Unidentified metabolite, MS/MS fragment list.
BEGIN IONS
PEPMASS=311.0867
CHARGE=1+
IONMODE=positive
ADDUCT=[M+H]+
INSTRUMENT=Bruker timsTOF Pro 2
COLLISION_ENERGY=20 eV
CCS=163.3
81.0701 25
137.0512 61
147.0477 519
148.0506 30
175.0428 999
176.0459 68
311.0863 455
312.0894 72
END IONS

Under [M+H]+, neutral M equals 311.0867 - 1.0073 = 310.0794 Da.
Taking C14H15FN2O3S from the 65 candidates at 10 ppm (+2.2 ppm error, RDBE 8).
The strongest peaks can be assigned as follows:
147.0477 C6H11O2S+, loss of C8H5FN2O
137.0512 C7H6FN2+, loss of C7H10O3S
Possible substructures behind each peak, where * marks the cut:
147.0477 *CC1CCCS(=O)(=O)C1
The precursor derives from 3-{[3-(2-fluorophenyl)-1,2,4-oxadiazol-5-yl]methyl}-1lambda6-thiane-1,1-dione (C14H15FN2O3S), SMILES o1nc(-c2ccccc2F)nc1CC1CCCS(=O)(=O)C1.
